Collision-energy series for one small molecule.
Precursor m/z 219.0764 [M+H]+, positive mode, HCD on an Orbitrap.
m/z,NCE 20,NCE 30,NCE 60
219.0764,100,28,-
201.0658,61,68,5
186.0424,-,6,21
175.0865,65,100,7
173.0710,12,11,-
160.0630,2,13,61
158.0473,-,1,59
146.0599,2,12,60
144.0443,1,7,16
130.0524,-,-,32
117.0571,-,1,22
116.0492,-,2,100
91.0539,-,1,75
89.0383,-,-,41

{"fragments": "201.0658 C11H9N2O2+, 186.0424 C10H6N2O2+, 175.0865 C10H11N2O+, 173.0710 C10H9N2O+, 160.0630 C9H8N2O+, 158.0473 C9H6N2O+, 144.0443 C9H6NO+, 130.0524 C8H6N2+", "formula": "C11H10N2O3", "smiles": "Cn1nc(CC(=O)O)c2ccccc2c1=O"}
